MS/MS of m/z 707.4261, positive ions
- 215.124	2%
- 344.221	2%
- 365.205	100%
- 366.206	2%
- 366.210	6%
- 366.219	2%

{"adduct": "[2M+Na]+", "formula": "C18H26N6O", "fragments": "365.205 C18H26N6NaO+", "instrument": "Bruker timsTOF Pro 2", "collision_energy": "40 eV", "ccs": "257.3"}
